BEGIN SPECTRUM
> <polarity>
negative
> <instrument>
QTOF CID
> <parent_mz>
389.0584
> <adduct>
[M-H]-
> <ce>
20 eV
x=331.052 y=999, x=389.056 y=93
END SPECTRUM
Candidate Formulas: C15H19ClN2O6S (+1.1 ppm), C17H24ClO2PS2 (+3.3 ppm), C11H13Cl2FN10O (+5.6 ppm), C11H15N6O8P (-8.3 ppm); 217 CHNOPSFCl formulas within 10 ppm
Formula: C15H19ClN2O6S
Precursor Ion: C15H18ClN2O6S-
Groups: carboxylic acid; amide; sulfonamide; benzene ring; piperidine; aryl chloride
Name: 2-(2-chloro-4-{[3-(methylcarbamoyl)piperidin-1-yl]sulfonyl}phenoxy)acetic acid
Smiles: CNC(=O)C1CCCN(S(=O)(=O)c2ccc(OCC(=O)O)c(Cl)c2)C1
